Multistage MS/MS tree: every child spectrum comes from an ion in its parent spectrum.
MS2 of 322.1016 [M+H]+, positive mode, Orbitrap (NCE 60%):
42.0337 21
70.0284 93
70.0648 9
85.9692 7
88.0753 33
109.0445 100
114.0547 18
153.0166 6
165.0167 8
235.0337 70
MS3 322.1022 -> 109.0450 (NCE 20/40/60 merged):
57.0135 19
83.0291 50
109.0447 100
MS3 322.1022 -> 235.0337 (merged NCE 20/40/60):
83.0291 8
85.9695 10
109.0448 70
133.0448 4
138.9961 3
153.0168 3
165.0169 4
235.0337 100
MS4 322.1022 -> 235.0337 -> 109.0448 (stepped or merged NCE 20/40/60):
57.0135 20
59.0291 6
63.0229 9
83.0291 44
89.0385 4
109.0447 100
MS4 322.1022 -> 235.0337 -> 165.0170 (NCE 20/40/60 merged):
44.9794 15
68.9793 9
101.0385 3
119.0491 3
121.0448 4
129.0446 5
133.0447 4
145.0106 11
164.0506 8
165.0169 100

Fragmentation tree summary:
C15H17FN3O2S+ -(C8H11N3O2S)-> C7H6F+
C15H17FN3O2S+ -(C4H9NO)-> C11H8FN2OS+ -(C4H2N2OS)-> C7H6F+
FORMULA	C15H16FN3O2S
SMILES	O=C(Nc1ncc(Cc2cccc(F)c2)s1)N1CCOCC1
